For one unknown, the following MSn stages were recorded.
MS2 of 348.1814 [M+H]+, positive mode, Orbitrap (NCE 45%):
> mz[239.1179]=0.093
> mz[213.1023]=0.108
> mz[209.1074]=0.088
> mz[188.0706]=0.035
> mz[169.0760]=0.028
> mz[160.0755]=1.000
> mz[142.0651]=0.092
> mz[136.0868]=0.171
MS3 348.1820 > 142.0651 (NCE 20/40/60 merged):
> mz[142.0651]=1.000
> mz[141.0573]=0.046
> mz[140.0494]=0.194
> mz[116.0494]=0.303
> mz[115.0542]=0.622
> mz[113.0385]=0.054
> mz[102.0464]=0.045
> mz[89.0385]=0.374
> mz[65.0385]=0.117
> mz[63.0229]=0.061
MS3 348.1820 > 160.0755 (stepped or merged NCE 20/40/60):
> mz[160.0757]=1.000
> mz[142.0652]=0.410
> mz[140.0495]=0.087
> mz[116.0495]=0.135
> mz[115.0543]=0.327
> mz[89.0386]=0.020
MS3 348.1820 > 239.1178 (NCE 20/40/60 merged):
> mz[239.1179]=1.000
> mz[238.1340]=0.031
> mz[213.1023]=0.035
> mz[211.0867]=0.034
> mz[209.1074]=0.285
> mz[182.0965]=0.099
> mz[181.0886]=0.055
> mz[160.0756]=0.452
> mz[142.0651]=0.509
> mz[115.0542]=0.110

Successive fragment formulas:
C20H22N5O+ -(C10H14N4O)-> C10H8N+
C20H22N5O+ -(C5H7N3)-> C15H15N2O+
What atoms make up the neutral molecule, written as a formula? C20H21N5O
Identify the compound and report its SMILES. Cc1ccc2nc(C(=O)N3CCN(c4ccnc(C)n4)CC3)ccc2c1
